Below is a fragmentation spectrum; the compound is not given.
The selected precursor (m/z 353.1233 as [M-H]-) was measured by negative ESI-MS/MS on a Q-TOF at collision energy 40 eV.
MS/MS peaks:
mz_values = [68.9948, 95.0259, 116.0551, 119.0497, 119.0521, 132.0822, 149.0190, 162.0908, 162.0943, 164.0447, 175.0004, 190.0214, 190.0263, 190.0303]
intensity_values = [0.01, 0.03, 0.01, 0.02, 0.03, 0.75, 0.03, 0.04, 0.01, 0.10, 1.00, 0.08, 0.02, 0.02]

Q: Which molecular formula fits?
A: C16H17F3N4O2
Q: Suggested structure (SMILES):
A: Cn1cc(NC(=O)N2CCOC(c3ccccc3)C2)c(C(F)(F)F)n1
